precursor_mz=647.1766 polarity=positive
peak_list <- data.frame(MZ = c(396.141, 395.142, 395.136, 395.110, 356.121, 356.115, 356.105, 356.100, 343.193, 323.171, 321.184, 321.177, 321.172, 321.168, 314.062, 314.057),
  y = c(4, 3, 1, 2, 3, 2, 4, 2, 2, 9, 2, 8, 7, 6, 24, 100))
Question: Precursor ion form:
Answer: [2M+H]+
Question: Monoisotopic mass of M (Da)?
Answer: 323.0841
Question: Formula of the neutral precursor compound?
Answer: C16H13N5OS
Question: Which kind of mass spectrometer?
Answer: Bruker timsTOF Pro 2
Question: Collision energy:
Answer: 20 eV
Question: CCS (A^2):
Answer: 254.4
